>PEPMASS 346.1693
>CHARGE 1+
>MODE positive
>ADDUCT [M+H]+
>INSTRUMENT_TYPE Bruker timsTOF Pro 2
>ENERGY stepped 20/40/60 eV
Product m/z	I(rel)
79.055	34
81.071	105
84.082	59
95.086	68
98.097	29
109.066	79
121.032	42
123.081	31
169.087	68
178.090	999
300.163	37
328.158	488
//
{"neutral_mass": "345.1610", "fragments": "328.158 C16H26NO4S+; 178.090 C7H16NO2S+; 109.066 C7H9O+; 95.086 C7H11+; 81.071 C6H9+", "formula": "C16H27NO5S", "groups": "carboxylic acid; amide; sulfone", "smiles": "CC(CS(C)(=O)=O)N(C(=O)CC1(CC(=O)O)CCCC1)C1CC1"}
